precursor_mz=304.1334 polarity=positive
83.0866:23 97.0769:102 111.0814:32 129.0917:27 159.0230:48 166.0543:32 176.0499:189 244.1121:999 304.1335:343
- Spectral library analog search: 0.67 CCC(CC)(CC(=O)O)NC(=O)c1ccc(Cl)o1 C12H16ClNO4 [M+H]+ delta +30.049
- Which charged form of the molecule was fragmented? [M+H]+
- what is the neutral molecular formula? C12H21N3O4S
- Moieties: carboxylic acid, sulfonamide, pyrazole
- Proposed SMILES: Cc1cnn(C)c1S(=O)(=O)NC(CC(=O)O)C(C)(C)C
- Which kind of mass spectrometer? Bruker timsTOF Pro 2
- Energy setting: 20 eV
- CCS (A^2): 165.5
